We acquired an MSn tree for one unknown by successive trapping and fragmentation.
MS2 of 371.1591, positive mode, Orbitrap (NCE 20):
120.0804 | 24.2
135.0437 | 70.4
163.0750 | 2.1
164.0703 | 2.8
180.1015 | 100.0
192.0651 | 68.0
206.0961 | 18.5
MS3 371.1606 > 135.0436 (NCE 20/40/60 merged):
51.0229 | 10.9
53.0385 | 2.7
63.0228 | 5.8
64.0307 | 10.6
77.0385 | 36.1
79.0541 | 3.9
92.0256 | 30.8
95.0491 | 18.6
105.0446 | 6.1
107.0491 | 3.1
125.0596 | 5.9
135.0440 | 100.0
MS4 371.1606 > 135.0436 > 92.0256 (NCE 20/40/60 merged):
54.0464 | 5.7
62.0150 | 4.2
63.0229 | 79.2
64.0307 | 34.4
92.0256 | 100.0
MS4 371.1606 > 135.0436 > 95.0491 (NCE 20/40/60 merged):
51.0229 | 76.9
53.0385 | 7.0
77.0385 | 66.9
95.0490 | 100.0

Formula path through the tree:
C20H23N2O5+ -(C12H16N2O3)-> C8H7O2+ -(C2H3O)-> C6H4O+
C20H23N2O5+ -(C12H16N2O3)-> C8H7O2+ -(C2O)-> C6H7O+
Q: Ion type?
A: [M+H]+
Q: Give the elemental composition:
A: C20H22N2O5
Q: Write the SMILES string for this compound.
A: COC(=O)C(Cc1ccccc1)NC(=O)CNC(=O)c1ccc(OC)cc1
